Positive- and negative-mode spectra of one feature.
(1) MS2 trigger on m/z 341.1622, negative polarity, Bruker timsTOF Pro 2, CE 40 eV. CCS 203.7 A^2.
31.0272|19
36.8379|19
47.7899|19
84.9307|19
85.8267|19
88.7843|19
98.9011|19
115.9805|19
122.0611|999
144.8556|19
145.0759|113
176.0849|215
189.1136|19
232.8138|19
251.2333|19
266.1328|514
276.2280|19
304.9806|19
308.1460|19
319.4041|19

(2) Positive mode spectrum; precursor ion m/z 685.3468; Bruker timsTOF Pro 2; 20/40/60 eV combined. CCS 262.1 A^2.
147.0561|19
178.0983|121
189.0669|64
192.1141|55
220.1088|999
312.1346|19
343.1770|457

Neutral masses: 342.1695 from 341.1622 as [M-H]-, 342.1698 from 685.3468 as [2M+H]+.
{"formula": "C18H22N4O3", "fragments": "from the [M-H]- precursor, 176.0849 C9H10N3O-, 145.0759 C9H9N2-, 122.0611 C7H8NO-", "smiles": "Cc1ccc(O)c(NC(=O)C2CCC(=O)N(C)C2c2cnn(C)c2)c1", "name": "N-(2-hydroxy-5-methylphenyl)-1-methyl-2-(1-methyl-1H-pyrazol-4-yl)-6-oxopiperidine-3-carboxamide"}
